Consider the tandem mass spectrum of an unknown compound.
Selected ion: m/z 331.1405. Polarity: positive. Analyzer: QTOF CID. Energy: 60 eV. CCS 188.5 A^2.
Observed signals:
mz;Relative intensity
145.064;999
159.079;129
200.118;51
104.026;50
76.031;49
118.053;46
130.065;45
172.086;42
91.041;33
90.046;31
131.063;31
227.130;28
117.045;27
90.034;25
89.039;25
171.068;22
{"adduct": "[M+H]+", "formula": "C16H18N4O4", "smiles": "COCC1(C(=O)O)CCCN1C(=O)c1ccc(-n2cnnc2)cc1"}
